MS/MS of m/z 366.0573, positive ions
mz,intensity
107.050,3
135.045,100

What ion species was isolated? [M+H]+. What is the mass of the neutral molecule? 365.0489. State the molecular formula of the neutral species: C17H16ClNO4S. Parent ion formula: C17H17ClNO4S+. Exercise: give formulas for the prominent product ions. 135.045 C8H7O2+; 107.050 C7H7O+. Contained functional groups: amide; sulfone; methoxy; benzene ring; aryl chloride. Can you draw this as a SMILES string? COc1cccc(C(=O)N(C)C2CS(=O)(=O)c3ccc(Cl)cc32)c1. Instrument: Bruker timsTOF Pro 2. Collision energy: 20 eV. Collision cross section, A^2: 183.0.
